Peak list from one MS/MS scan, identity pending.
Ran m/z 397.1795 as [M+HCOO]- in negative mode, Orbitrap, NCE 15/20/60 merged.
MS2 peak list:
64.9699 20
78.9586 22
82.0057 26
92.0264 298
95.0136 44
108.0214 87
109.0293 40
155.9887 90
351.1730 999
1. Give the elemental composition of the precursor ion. C19H29N2O5S-
2. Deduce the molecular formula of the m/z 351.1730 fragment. C18H27N2O3S-
3. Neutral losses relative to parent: CH2O2 (formic acid from the adduct) to 351.1730
4. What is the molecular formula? C18H28N2O3S
5. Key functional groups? phenol; tertiary amine; sulfonamide; benzene ring; piperidine; pyrrolidine
6. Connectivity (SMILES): CC1CCN(CCC2CCCN2S(=O)(=O)c2cccc(O)c2)CC1
